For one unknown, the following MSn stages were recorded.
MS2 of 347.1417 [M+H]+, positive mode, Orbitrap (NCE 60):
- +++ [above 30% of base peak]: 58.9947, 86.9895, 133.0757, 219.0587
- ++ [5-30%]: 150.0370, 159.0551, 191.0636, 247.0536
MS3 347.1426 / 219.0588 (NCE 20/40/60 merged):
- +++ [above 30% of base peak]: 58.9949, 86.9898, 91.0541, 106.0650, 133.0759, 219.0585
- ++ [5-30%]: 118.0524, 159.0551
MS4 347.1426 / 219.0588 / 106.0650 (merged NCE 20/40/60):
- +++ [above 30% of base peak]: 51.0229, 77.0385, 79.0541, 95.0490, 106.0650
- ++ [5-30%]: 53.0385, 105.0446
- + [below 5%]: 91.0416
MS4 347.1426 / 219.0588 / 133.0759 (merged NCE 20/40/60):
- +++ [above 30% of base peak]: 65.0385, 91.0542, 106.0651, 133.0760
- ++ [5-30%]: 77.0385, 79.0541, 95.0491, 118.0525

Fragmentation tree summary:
C18H23N2O3S+, minus C7H12O2 gives C11H11N2OS+, minus C4H3NOS gives C7H8N+
C18H23N2O3S+, minus C7H12O2 gives C11H11N2OS+, minus C3H2OS gives C8H9N2+
FORMULA: C18H22N2O3S
SMILES: Cc1ccc(N=C2SC(CC(=O)O)C(=O)N2C2CCCCC2)cc1
